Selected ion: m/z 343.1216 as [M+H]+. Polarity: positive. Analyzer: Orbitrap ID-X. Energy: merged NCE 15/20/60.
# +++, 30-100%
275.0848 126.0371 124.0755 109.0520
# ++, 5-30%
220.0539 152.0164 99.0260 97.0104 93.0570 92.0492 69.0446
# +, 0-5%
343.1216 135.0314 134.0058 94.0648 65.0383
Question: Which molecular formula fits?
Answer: C17H18N4O2S
Question: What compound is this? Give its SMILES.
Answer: COc1ccccc1NC(=O)NCC(c1cccs1)n1cccn1
